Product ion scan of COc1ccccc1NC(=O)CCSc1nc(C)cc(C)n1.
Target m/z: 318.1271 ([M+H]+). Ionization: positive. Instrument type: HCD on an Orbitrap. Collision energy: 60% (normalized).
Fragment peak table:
strong (>30%): 141.0486 [C6H9N2S+]
medium (5-30%): 55.0179 [C3H3O+] 124.0760 [C7H10NO+] 82.0652 [C5H8N+] 125.0713
weak (<5%): 124.0220 [C6H6NS+] 160.0762 [C10H10NO+] 109.0526 [C6H7NO+]
